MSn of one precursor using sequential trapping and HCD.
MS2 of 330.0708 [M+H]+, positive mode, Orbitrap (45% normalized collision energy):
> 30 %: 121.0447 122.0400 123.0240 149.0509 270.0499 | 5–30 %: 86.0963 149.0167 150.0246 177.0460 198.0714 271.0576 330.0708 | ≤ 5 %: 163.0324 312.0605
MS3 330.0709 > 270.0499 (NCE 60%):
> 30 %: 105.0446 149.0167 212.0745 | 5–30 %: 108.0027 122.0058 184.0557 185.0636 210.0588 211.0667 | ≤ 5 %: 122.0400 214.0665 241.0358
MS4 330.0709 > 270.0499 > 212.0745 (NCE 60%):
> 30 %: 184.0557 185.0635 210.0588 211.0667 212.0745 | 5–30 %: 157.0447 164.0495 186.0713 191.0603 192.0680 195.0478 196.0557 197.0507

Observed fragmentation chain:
C16H13FN3O2S+ -(C2H4O2)-> C14H9FN3S+
Formula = C16H12FN3O2S
Smiles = O=C(O)CSc1nnc(-c2ccc(F)cc2)n1-c1ccccc1
